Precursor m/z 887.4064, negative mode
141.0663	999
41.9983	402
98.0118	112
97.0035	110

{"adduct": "[M-H]-", "neutral_mass": "888.4134", "formula": "C49H54F2N8O6", "fragments": "141.0663 C6H9N2O2-; 41.9983 CNO-", "class": "Fluorenes", "smiles": "COC(=O)NC(C(=O)N1CC2(CC2)CC1c1ncc(-c2ccc3c(c2)C(F)(F)c2cc(-c4ccc5nc(C6C7CCC(C7)N6C(=O)C(NC(=O)OC)C(C)C)[nH]c5c4)ccc2-3)[nH]1)C(C)C", "name": "Ledipasvir", "instrument": "Orbitrap ID-X, MSn scans merged into one pseudo-MS2", "collision_energy": "merged NCE 20/30/40/60"}
